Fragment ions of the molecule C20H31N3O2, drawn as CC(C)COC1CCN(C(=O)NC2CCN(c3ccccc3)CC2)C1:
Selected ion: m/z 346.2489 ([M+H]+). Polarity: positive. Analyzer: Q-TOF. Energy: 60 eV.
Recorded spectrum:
Strong (above 30% of base peak): m/z 70.0649 [C4H8N+] 77.0384 [C6H5+] 104.0500 [C7H6N+] 106.0652 [C7H8N+] 132.0813 [C9H10N+] 158.0979 [C11H12N+] 160.1120 [C11H14N+]
Medium (5-30%): m/z 118.0655 [C8H8N+]
CCS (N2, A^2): 191.3
